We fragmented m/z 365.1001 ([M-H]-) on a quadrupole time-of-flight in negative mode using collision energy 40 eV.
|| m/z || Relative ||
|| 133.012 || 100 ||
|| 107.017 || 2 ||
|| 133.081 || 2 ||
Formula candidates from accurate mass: C17H22N2O3S2 (+0.5 ppm), C15H19N4O5P (-5.3 ppm), C12H17ClF6N4 (+7.6 ppm), C17H14F4N4O (-8.2 ppm), C9H16ClF5N8 (-9.0 ppm); 127 CHNOPSFCl formulas within 10 ppm
What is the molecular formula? C17H22N2O3S2
MS2 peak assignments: 133.012 C8H5S-
Proposed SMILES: CCCS(=O)(=O)N1CCC(NC(=O)c2cc3ccccc3s2)CC1
